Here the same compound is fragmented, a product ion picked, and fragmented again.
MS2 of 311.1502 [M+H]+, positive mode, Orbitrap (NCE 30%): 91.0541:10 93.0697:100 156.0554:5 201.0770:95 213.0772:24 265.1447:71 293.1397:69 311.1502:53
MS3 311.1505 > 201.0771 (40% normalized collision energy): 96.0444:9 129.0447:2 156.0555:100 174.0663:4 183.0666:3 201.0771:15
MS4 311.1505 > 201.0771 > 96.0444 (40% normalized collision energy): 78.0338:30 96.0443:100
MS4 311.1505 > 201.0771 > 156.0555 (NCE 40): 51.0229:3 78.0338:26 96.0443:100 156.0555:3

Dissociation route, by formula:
C17H19N4O2+ -(C7H10O)-> C10H9N4O+ -(C5H3N3)-> C5H6NO+
C17H19N4O2+ -(C7H10O)-> C10H9N4O+ -(CH3NO)-> C9H6N3+
Proposed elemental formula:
C17H18N4O2
Assigned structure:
c1cccnc1-c1nccc(C(=O)N2CCC3CCC(O)C32)n1
